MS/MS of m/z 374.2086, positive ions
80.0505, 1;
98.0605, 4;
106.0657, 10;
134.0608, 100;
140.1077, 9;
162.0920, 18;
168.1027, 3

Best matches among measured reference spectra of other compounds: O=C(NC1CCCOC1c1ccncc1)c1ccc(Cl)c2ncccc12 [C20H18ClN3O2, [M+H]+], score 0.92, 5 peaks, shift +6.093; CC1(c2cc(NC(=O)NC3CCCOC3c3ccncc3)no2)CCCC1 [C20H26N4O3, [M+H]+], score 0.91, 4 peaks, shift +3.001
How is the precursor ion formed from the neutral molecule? [M+H]+
Formula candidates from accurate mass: C23H26F3N (-1.1 ppm), C10H28FN9O3S (-1.8 ppm), C20H27N3O4 (+3.1 ppm), C20H27F4NO (-4.2 ppm), C25H27NO2 (-7.7 ppm); 54 CHNOPSFCl formulas within 10 ppm
Formula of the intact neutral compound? C20H27N3O4
Which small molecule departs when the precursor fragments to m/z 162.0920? C10H16N2O3
Structure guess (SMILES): O=C(NC1CCCOC1c1ccncc1)C1CCC(C(=O)N2CCCC2)O1
Instrument: Bruker timsTOF Pro 2
Collision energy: 60 eV
